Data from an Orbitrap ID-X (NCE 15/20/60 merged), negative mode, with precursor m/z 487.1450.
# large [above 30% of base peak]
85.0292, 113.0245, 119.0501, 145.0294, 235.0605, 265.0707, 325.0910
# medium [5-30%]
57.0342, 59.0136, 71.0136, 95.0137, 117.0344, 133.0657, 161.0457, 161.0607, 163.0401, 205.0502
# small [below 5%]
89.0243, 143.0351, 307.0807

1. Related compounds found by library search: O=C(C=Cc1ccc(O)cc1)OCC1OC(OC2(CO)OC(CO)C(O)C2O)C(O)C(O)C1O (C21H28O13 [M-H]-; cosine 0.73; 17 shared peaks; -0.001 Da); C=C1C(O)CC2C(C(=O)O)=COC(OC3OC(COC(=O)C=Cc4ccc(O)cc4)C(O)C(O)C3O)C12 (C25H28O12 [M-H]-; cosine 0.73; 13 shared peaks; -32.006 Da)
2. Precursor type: [M-H]-
3. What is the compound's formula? C21H28O13
4. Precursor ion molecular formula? C21H27O13-
5. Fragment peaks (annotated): 325.0910 C15H17O8-, 265.0707 C13H13O6-, 113.0245 C5H5O3-
6. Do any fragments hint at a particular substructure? 163.0401 = coumarate; 113.0245 = hexuronic-acid or hexose ring fragment
7. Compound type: Phenylpropanoids and polyketides > Cinnamic acids and derivatives > Hydroxycinnamic acids and derivatives
8. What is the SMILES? O=C(C=Cc1ccc(O)cc1)OCC1OC(O)C(OC2OC(CO)C(O)C(O)C2O)C(O)C1O
